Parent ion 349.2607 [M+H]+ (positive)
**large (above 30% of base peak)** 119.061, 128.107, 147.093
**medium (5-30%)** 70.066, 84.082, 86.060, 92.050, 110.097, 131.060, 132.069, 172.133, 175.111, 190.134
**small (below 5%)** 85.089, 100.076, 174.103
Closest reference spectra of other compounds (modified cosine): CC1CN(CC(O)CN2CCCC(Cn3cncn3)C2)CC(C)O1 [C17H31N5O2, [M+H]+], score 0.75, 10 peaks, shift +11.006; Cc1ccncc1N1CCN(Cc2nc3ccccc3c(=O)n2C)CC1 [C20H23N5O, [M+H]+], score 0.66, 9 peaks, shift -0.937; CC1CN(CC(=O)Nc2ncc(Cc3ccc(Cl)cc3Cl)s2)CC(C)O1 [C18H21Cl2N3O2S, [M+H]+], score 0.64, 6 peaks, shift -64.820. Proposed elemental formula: C19H32N4O2. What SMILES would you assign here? C(C(O)CN1CC(C)OC(C)C1)N1CCN(c2cnccc2C)CC1. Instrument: Bruker timsTOF Pro 2. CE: 60 eV. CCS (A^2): 187.7.
